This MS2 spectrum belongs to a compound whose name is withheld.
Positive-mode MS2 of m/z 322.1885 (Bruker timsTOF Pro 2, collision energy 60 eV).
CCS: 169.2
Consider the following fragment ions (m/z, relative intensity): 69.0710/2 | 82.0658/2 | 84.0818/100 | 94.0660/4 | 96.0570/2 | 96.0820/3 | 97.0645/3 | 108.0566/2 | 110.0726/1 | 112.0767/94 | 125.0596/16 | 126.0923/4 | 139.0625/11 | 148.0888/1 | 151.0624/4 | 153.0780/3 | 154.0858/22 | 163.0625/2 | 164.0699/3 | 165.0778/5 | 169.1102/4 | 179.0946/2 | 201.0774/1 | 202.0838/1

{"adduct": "[M+H]+", "formula": "C15H23N5O3", "groups": "amide; methoxy; aniline nitrogen; piperidine; pyrimidine", "smiles": "N(C)(C)c1ncnc(OC)c1NC(=O)C1CCCN(C(C)=O)C1"}
